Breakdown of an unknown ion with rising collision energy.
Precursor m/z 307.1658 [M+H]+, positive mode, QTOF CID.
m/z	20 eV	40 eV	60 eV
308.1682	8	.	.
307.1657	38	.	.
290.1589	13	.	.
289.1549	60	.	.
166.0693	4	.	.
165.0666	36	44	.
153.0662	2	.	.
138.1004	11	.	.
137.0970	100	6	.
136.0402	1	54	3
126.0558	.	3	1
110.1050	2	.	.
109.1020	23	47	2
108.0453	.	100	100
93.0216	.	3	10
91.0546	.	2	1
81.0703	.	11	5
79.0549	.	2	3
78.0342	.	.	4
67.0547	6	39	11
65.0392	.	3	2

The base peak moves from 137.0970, C9H13O+, at the lowest energy to 108.0453, C6H6NO+, at the highest.
1. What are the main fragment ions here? 289.1549 C16H21N2O3+; 165.0666 C8H9N2O2+; 137.0970 C9H13O+; 136.0402 C7H6NO2+; 109.1020 C8H13+; 108.0453 C6H6NO+; 93.0216 C5H3NO+; 81.0703 C6H9+
2. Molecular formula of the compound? C16H22N2O4
3. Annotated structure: COc1ccnc(C(=O)NCC(C(=O)O)C2CCCCC2)c1
